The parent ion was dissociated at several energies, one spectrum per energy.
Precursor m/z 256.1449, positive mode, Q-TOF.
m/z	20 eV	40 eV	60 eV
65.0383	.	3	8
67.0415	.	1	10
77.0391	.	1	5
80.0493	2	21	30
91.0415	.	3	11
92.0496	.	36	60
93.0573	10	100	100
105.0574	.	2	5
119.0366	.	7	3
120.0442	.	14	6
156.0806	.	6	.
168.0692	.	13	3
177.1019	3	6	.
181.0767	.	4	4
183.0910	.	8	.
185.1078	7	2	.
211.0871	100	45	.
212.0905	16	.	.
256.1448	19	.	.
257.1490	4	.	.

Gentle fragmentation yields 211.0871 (C13H11N2O+) as the main ion, while stronger fragmentation makes 93.0573 (C6H7N+) the main ion.
Question: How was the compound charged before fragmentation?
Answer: [M+H]+
Question: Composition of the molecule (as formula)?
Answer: C15H17N3O
Question: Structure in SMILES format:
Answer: CCNC(=O)c1ccc(NCc2ccncc2)cc1
